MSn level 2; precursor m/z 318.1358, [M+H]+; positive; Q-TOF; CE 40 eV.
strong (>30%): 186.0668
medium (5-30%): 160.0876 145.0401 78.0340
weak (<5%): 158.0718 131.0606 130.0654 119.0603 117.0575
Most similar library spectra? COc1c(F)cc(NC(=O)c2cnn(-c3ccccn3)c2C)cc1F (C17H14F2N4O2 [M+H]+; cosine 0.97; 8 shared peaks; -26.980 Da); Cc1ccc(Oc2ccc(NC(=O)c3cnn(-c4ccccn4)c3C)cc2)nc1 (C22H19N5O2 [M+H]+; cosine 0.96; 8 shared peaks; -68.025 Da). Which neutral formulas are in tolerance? C7H18ClF2N9O (-1.8 ppm), C16H20N3O2P (-2.5 ppm), C18H15N5O (+2.7 ppm), C10H25ClN3O4P (+4.4 ppm), C9H21ClFN5O4 (+6.0 ppm); 40 CHNOPSFCl formulas within 10 ppm. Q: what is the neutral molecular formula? C18H15N5O. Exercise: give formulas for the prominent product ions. 186.0668 C10H8N3O+, 160.0876 C9H10N3+, 131.0606 C8H7N2+, 78.0340 C5H4N+. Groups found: amide, benzene ring, pyridine, indole, pyrazole. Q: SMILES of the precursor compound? Cc1c(C(=O)Nc2cccc3[nH]ccc23)cnn1-c1ccccn1.
